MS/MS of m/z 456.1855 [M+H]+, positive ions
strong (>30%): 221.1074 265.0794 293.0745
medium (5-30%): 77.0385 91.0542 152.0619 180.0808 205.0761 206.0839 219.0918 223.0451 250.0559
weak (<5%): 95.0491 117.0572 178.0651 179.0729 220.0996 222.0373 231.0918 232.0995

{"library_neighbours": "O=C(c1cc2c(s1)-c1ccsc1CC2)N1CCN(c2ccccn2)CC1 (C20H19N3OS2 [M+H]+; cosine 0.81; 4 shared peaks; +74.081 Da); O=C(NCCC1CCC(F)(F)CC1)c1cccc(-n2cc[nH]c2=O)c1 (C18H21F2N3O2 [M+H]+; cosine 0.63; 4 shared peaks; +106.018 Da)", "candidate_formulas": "C26H25N5OS (+0.5 ppm), C23H26FN5O2S (-2.0 ppm), C14H29N7O8S (-3.5 ppm); 101 CHNOPSFCl formulas within 5 ppm", "formula": "C26H25N5OS", "fragments": "293.0745 C17H13N2OS+, 265.0794 C16H13N2S+, 250.0559 C15H10N2S+, 223.0451 C14H9NS+, 222.0373 C14H8NS+, 117.0572 C8H7N+, 77.0385 C6H5+", "diagnostic_ions": "77.0385 = phenyl", "smiles": "Cc1nn(-c2ccccc2)c2c1-c1sc(C(=O)N3CCN(c4ccccn4)CC3)cc1CC2", "name": "1-{8-METHYL-6-PHENYL-4H,5H,6H-THIENO[2,3-E]INDAZOLE-2-CARBONYL}-4-(PYRIDIN-2-YL)PIPERAZINE", "instrument": "Orbitrap ID-X, MSn scans merged into one pseudo-MS2", "collision_energy": "stepped or merged NCE 20/30/40/60"}
